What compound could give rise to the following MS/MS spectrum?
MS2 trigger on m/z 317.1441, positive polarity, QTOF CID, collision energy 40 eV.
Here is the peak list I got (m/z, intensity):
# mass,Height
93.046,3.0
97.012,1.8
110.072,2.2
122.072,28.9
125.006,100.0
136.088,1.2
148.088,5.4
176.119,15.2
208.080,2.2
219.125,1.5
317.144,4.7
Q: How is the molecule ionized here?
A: [M+H]+
Q: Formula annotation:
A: C16H20N4OS
Q: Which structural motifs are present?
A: amide; piperidine; thiophene; pyrimidine
Q: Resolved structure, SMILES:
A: Cc1nccc(N2CCC(NC(=O)c3ccc(C)s3)CC2)n1
